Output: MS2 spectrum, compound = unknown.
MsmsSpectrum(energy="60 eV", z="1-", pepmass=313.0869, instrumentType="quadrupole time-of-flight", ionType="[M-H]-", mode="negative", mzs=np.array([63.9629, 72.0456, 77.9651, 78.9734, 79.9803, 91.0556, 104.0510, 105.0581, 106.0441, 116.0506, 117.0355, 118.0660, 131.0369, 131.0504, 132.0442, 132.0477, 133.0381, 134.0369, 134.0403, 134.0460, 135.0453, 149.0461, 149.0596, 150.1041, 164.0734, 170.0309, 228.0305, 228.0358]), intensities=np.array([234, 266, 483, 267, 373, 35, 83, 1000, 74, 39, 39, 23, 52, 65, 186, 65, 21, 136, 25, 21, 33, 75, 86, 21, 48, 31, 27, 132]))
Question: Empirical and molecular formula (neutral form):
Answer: C13H18N2O5S
Question: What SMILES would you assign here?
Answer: N(C)C(=O)CCNS(=O)(=O)c1cccc(C(=O)OC)c1C
